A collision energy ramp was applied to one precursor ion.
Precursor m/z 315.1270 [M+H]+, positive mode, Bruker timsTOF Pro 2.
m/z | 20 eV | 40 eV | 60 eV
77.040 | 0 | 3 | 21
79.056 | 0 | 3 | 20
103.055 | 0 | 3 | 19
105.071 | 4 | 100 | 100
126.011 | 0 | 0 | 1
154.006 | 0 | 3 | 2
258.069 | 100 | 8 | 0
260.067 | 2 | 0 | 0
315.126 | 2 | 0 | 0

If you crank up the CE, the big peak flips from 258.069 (C15H13ClNO+) to 105.071 (C8H9+).
1. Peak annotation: 258.069 C15H13ClNO+; 105.071 C8H9+; 103.055 C8H7+; 79.056 C6H7+; 77.040 C6H5+
2. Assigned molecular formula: C18H19ClN2O
3. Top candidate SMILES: Cc1ccccc1CNc1ccc(C(=O)NC2CC2)c(Cl)c1
